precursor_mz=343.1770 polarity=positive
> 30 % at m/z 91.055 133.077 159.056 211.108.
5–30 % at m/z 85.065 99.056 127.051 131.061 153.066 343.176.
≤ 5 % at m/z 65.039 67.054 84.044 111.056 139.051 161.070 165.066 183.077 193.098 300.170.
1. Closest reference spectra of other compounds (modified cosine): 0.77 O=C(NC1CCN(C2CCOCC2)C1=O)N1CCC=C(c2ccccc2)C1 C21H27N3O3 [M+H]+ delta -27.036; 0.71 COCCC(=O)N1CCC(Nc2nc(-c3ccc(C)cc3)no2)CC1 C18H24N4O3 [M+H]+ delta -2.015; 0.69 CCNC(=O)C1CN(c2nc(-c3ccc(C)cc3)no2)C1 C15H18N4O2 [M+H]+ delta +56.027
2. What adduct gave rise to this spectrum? [M+H]+
3. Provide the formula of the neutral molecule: C18H22N4O3
4. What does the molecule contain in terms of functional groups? lactam, benzene ring
5. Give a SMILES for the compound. c1cc(-c2noc(NC3CCN(C4CCOCC4)C3=O)n2)ccc1C
6. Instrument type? Bruker timsTOF Pro 2
7. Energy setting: 20/40/60 eV combined
8. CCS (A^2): 187.2
